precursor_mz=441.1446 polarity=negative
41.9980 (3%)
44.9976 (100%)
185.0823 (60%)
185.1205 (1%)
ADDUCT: [M+HCOO]-
FORMULA: C20H21ClN6O
FRAGMENTS: 41.9980 CNO-
DIAGNOSTIC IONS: 41.9980 = cyanate
SMILES: O=C(NCCn1nc(-c2cnccn2)cc1C1CC1)NCc1ccc(Cl)cc1
INSTRUMENT: Orbitrap ID-X
COLLISION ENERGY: NCE 60%
